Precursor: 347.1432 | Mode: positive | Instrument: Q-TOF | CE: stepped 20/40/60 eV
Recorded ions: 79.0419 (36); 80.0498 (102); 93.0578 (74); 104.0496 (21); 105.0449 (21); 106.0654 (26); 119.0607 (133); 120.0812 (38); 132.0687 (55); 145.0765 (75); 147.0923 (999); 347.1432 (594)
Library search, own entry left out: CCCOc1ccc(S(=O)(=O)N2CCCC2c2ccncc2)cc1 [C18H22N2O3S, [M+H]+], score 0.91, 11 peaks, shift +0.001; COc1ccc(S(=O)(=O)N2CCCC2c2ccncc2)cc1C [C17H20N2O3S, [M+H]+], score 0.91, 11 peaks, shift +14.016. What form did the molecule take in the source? [M+H]+. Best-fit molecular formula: C18H22N2O3S. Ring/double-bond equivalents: 9. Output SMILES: CCOc1ccc(S(=O)(=O)N2CCCC2c2ccncc2)cc1C.
